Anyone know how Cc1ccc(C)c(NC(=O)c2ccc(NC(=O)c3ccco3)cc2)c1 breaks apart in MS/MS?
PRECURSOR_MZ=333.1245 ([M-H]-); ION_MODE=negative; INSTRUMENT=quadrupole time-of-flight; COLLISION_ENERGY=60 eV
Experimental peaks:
67.019 52
92.051 19
92.057 8
92.999 5
118.031 100
120.081 32
131.036 7
146.062 14
Ion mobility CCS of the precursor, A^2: 192.6
